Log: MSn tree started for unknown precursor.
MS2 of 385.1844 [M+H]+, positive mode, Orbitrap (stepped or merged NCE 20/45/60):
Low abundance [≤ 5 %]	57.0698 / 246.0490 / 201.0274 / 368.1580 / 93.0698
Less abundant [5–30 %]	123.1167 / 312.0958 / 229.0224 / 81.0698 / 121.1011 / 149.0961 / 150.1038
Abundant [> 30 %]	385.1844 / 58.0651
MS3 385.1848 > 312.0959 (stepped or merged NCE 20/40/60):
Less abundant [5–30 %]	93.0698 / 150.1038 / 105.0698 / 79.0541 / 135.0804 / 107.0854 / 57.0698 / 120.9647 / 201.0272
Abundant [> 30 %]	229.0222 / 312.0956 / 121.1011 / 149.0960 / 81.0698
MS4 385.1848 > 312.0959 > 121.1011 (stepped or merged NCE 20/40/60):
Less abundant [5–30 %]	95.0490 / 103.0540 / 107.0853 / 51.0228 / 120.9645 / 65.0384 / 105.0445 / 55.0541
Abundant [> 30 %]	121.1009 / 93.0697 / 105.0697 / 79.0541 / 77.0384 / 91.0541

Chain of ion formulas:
C19H34BrN2O+ -(C4H11N)-> C15H23BrNO+ -(C6H10BrNO)-> C9H13+
{"formula": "C19H33BrN2O", "smiles": "CC1(C)CC(NC(=O)C23CCC(C)(C2Br)C3(C)C)CC(C)(C)N1"}
